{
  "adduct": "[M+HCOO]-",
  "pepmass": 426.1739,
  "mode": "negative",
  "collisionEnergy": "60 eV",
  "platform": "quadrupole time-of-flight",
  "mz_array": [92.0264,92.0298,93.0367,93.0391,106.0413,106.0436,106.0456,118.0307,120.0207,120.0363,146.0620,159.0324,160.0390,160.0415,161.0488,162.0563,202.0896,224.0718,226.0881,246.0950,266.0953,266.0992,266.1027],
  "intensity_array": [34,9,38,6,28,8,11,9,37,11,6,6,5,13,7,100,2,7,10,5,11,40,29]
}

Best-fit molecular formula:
C20H25F2NO4
Structure, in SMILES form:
C(=O)(NC1CC2(C1)CC(F)(F)C2)c1ccc(OCC(=O)OC(C)(C)C)cc1
